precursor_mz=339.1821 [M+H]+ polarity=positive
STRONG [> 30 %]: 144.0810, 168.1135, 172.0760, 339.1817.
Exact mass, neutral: 338.1743. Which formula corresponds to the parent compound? C19H22N4O2. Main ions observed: 172.0760 C11H10NO+, 168.1135 C8H14N3O+, 144.0810 C10H10N+. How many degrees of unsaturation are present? 11. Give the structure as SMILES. Cc1noc(C2CCN(C(=O)Cc3c[nH]c4cccc(C)c34)CC2)n1. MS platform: Bruker timsTOF Pro 2. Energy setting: 20 eV. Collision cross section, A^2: 185.2.
